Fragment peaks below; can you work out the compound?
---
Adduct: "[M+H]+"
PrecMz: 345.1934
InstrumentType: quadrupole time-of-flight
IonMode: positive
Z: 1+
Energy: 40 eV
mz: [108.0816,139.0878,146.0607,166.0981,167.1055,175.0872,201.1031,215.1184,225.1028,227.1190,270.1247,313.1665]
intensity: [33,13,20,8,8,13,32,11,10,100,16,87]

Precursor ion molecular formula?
C18H25N4O3+
What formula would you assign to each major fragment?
313.1665 C17H21N4O2+, 270.1247 C15H16N3O2+, 227.1190 C14H15N2O+, 201.1031 C12H13N2O+, 175.0872 C10H11N2O+, 146.0607 C9H8NO+, 139.0878 C7H11N2O+, 108.0816 C7H10N+
Which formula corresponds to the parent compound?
C18H24N4O3
SMILES:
C1CN(CCOc2ccccc2C#N)CC2NC(=O)N(CCOC)C12
